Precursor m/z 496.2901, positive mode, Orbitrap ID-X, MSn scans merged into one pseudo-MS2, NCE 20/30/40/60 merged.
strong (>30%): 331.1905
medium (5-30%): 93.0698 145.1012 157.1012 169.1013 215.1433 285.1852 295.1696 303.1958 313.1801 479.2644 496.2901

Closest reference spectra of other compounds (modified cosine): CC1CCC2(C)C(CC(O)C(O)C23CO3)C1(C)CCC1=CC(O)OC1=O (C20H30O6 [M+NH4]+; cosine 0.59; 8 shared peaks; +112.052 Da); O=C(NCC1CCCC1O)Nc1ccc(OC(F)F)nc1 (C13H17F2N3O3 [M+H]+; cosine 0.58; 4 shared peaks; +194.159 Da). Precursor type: [M+NH4]+. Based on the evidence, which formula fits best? C26H38O8. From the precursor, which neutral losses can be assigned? H3N (ammonia from the adduct) to 479.2644. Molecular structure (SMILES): C1CCC2C3(C)CCC4(COC(=O)C4)OC3(C)C(OC(=O)C(C)C)C(OC(C)=O)C2(C)C12CO2.
